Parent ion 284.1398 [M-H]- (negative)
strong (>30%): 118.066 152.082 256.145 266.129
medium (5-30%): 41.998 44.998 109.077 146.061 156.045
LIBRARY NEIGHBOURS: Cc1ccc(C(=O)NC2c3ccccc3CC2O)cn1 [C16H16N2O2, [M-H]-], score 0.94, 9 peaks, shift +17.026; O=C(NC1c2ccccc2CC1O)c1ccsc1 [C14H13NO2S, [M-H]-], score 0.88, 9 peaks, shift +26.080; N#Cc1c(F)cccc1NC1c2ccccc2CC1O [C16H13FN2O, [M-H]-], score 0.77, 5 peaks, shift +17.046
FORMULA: C16H19N3O2
FRAGMENTS: 266.129 C16H16N3O-; 256.145 C15H18N3O-; 152.082 C7H10N3O-; 118.066 C8H8N-; 41.998 CNO-
SMILES: CCc1nn(C)cc1C(=O)NC1c2ccccc2CC1O
INSTRUMENT: Orbitrap ID-X
COLLISION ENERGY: NCE 30
